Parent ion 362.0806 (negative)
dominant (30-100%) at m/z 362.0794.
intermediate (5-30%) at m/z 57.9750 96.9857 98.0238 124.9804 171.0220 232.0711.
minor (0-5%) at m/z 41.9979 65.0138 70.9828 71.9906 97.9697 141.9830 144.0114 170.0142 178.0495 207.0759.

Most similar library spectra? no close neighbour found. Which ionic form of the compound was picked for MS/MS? [M-H]-. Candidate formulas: C9H11F6N7O2 (+0.1 ppm), C17H10FN7O2 (-0.3 ppm), C16H17N3O5S (-2.8 ppm), C20H17N3S2 (+4.1 ppm); 54 CHNOPSFCl formulas within 5 ppm. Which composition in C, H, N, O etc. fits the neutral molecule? C16H17N3O5S. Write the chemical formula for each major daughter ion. 171.0220 C6H7N2O2S-; 124.9804 C4HN2OS-; 98.0238 C4H4NO2-; 96.9857 C3HN2S-; 41.9979 CNO-. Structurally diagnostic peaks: 41.9979 = cyanate. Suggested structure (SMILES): CCOC(=O)c1csc(NC(=O)C2CC(=O)N(Cc3ccco3)C2)n1. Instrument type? Orbitrap ID-X. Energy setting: stepped or merged NCE 20/45/60.
